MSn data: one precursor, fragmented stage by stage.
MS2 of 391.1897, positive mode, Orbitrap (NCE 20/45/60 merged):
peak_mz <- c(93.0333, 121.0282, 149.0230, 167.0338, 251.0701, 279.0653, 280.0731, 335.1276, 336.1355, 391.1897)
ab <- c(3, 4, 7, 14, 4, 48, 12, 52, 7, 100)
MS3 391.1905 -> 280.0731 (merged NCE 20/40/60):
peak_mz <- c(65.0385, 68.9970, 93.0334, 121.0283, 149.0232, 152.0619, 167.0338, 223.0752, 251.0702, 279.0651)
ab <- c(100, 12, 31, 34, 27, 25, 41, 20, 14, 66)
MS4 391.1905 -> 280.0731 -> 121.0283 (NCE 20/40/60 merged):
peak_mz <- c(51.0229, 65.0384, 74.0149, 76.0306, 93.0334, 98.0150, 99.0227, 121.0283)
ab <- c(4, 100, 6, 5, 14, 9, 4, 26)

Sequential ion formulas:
C25H27O4+ -(C8H15)-> C17H12O4+
1. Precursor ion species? [M+H]+
2. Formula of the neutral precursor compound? C25H26O4
3. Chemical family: Flavonoids
4. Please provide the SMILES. CC(C)=CCc1cc(-c2cc(=O)c3cc(CC=C(C)C)c(O)cc3o2)ccc1O
5. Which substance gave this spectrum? Licoflavone B
